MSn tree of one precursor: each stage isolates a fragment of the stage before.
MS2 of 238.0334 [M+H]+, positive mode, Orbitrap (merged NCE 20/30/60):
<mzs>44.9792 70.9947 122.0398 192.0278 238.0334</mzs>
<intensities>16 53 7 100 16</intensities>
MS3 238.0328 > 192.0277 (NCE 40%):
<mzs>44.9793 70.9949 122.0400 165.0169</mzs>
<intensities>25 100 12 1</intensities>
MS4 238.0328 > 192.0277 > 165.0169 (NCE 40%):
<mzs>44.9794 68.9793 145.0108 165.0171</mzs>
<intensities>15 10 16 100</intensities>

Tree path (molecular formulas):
C11H9FNO2S+ -(CH2O2)-> C10H7FNS+ -(CHN)-> C9H6FS+
1. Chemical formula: C11H8FNO2S
2. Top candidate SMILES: O=C(O)Cc1csc(-c2ccc(F)cc2)n1
